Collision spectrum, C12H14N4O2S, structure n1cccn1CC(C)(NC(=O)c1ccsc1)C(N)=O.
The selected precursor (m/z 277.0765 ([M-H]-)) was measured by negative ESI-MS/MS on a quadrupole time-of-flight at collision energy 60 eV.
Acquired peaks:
S [> 30 %]: 67.030 [C3H3N2-] 82.996 [C4H3S-]
M [5–30 %]: 65.015 [C3HN2-] 178.022 [C8H6N2OS-]
W [≤ 5 %]: 125.006 177.009
Collision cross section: 159.8
